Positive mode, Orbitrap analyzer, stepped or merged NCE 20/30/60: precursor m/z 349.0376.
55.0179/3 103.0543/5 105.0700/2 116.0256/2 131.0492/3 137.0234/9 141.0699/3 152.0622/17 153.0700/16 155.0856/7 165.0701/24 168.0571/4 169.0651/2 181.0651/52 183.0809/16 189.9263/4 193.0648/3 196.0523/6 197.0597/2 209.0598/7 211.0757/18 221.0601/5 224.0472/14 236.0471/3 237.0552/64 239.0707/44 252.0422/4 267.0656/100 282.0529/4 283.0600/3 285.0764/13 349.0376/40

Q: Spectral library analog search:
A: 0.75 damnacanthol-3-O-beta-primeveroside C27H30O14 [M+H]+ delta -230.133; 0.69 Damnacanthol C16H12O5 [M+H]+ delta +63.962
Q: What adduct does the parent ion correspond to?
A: [M+H]+
Q: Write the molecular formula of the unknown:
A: C16H12O7S
Q: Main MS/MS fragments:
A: 267.0656 C16H11O4+, 239.0707 C15H11O3+, 237.0552 C15H9O3+, 224.0472 C14H8O3+, 211.0757 C14H11O2+
Q: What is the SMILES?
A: COc1ccc(-c2coc3cc(O)ccc3c2=O)cc1S(=O)(=O)O
